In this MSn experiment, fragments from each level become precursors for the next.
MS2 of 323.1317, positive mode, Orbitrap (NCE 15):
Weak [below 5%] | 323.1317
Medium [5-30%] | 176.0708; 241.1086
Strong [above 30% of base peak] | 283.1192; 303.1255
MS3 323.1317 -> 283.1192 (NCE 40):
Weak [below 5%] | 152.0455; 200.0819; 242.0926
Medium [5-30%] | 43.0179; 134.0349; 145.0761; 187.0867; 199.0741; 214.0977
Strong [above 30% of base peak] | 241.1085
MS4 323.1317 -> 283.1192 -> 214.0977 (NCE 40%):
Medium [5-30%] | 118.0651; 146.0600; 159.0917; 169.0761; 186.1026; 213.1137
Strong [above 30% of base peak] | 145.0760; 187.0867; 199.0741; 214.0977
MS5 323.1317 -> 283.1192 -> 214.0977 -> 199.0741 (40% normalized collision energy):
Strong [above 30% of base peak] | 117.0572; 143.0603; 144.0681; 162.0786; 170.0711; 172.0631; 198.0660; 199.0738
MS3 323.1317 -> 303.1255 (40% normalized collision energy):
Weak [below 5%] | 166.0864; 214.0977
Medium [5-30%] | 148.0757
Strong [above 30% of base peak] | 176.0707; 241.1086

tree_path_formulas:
C15H17F2N4O2+ -(F2H2)-> C15H15N4O2+ -(C3H3NO)-> C12H12N3O+ -(CH3)-> C11H9N3O+
C15H17F2N4O2+ -(FH)-> C15H16FN4O2+
adduct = [M+H]+
formula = C15H16F2N4O2
smiles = CC(=O)Nc1cc(C(=O)Nc2cnn(C)c2C(F)F)ccc1C
